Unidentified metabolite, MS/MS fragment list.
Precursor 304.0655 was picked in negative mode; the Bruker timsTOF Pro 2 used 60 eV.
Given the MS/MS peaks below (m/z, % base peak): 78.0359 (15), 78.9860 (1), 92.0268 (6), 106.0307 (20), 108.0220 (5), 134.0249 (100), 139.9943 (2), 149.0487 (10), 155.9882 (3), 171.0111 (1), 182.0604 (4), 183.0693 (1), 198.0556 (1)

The [M-H]- assignment implies a neutral mass of 304.0655 + 1.0073 = 305.0728 Da.
54 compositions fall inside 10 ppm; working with C15H15NO4S (+2.0 ppm; RDBE 9).
Main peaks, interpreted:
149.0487 C8H7NO2-, loss of C7H7O2S
134.0249 C7H4NO2-, loss of C8H10O2S
106.0307 C6H4NO-, loss of C9H10O3S
92.0268 C6H4O-, loss of C9H10NO3S
78.0359 C5H4N-, loss of C10H10O4S
Bond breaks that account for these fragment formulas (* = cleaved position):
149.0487 *Oc1ccc(NC(C)=O)cc1
134.0249 *Oc1ccc(NC(*)=O)cc1
106.0307 *Nc1ccc(O*)cc1
So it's CC(=O)Nc1ccc(Oc2ccc(S(C)(=O)=O)cc2)cc1, which fits C15H15NO4S.
